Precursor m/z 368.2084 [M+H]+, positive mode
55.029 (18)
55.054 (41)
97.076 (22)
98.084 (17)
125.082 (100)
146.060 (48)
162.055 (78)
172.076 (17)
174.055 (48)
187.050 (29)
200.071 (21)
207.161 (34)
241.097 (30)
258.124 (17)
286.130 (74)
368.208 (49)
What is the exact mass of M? 367.2008
Formulas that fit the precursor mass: C11H27FN9O2P (+0.5 ppm), C20H25N5O2 (+0.8 ppm), C17H26FN5O3 (-2.3 ppm), C18H30N3O3P (-3.7 ppm); 18 CHNOPSFCl formulas within 5 ppm
Which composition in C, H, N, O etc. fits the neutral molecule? C20H25N5O2
Give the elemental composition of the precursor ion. C20H26N5O2+
Give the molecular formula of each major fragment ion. 286.130 C14H16N5O2+, 207.161 C11H19N4+, 200.071 C12H10NO2+, 174.055 C10H8NO2+, 162.055 C9H8NO2+, 146.060 C9H8NO+, 125.082 C5H9N4+, 55.054 C4H7+
Is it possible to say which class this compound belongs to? Quinolones and derivatives
Translate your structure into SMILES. O=c1ccc2cc(OCCCCc3nnnn3C3CCCCC3)ccc2[nH]1
What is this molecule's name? 3,4-Dehydro Cilostazol
MS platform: Orbitrap ID-X
Energy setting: NCE 20/30/60 merged
